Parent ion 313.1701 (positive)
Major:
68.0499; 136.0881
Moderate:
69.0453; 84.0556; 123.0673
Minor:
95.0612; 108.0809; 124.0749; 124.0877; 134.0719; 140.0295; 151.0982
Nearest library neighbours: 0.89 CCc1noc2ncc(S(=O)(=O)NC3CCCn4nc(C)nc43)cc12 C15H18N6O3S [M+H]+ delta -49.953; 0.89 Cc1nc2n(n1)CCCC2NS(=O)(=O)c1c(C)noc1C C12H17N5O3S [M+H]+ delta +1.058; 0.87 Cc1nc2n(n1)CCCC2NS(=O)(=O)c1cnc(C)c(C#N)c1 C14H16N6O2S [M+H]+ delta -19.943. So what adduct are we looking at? [M+H]+. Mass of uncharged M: 312.1620. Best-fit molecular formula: C14H24N4O2S. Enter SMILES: S(=O)(=O)(CC1CCCCC1)NC1CCCn2nc(C)nc21. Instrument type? Bruker timsTOF Pro 2. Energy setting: 60 eV. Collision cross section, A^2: 176.3.
